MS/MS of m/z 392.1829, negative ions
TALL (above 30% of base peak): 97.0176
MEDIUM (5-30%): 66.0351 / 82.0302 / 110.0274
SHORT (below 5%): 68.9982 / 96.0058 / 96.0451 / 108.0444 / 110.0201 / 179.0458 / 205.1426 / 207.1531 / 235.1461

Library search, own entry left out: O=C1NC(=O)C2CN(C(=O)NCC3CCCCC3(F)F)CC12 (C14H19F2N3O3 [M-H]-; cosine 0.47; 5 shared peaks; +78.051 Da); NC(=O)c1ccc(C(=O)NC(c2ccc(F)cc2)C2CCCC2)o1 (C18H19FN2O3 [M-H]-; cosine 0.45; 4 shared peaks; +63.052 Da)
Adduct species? [M+HCOO]-
Enter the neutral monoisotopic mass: 347.1845
Best-fit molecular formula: C18H25N3O4
Which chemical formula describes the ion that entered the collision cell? C19H26N3O6-
Which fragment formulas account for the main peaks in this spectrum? 108.0444 C6H6NO-; 97.0176 C4H3NO2-; 96.0451 C5H6NO-; 82.0302 C4H4NO-; 66.0351 C4H4N-
Which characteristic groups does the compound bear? amide, alcohol, tertiary amine, furan
Propose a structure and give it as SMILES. NC(=O)c1ccc(C(=O)NCC2(O)CN(CC3CCC4CC4C3)C2)o1
Instrument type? Bruker timsTOF Pro 2
Which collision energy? 60 eV
Collision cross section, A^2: 201.5
